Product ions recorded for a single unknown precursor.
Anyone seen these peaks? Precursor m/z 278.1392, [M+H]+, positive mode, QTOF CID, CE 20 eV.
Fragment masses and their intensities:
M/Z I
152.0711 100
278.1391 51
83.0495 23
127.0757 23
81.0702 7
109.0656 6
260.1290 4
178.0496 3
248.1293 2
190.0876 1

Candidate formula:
C15H19NO4
What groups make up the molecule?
amide, benzene ring
Annotated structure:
O=C(CCC1CCOC1)Nc1cccc2c1OCCO2
Molecule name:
N-(2,3-dihydro-1,4-benzodioxin-5-yl)-3-(oxolan-3-yl)propanamide
